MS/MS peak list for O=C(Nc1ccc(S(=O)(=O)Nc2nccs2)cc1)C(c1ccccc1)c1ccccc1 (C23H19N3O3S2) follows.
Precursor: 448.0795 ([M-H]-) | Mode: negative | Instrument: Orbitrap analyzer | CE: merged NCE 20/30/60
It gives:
92.050 / 17%, 97.994 / 15%, 134.047 / 7%, 167.087 / 78%, 181.992 / 10%, 190.020 / 7%, 270.098 / 7%, 279.985 / 15%,
286.123 / 23%, 293.074 / 3%, 350.084 / 76%, 448.078 / 100%
